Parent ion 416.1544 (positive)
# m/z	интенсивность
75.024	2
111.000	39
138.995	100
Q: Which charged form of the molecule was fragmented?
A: [M+H]+
Q: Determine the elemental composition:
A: C22H23ClFN3O2
Q: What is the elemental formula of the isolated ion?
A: C22H24ClFN3O2+
Q: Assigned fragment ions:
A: 111.000 C6H4Cl+
Q: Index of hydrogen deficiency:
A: 12
Q: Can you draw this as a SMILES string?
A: O=C(NC1CC1c1cccc(F)c1)N1CCCN(C(=O)c2ccc(Cl)cc2)CC1
Q: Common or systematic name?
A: 4-(4-chlorobenzoyl)-N-[(1R,2S)-2-(3-fluorophenyl)cyclopropyl]-1,4-diazepane-1-carboxamide
Q: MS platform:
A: Bruker timsTOF Pro 2
Q: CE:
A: 60 eV
Q: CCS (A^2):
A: 198.3
